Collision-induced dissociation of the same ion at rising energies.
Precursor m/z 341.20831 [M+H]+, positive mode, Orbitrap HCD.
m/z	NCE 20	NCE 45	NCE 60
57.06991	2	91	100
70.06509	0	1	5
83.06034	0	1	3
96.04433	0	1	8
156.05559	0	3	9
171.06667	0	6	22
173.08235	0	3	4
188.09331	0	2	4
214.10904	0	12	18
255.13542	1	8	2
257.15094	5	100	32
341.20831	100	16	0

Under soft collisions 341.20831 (C18H25N6O+) leads; under hard collisions 57.06991 (C4H9+) leads.
{"fragments": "257.15094 C13H17N6+; 214.10904 C11H12N5+; 171.06667 C9H7N4+; 57.06991 C4H9+", "formula": "C18H24N6O", "smiles": "CC(C)(C)C(=O)N1CCN(c2ccc(Nc3ccccn3)nn2)CC1"}
